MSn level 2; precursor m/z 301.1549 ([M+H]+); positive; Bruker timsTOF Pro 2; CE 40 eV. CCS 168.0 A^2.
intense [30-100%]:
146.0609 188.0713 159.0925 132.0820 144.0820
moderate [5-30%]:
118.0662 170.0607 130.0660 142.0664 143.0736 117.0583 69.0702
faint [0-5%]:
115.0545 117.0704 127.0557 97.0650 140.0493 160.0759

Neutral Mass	300.1474
Candidate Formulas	C17H20N2O3 (+0.8 ppm), C14H27ClF2S (-4.6 ppm), C13H16N8O (+9.7 ppm); 33 CHNOPSFCl formulas within 10 ppm
Formula	C17H20N2O3
Fragments	188.0713 C11H10NO2+; 159.0925 C10H11N2+; 146.0609 C9H8NO+
Diagnostic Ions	159.0925 = tryptophan immonium; 130.0660 = indolylmethyl (quinolinium)
Smiles	O=C(NC(Cc1c[nH]c2ccccc12)C(=O)O)C1CCCC1
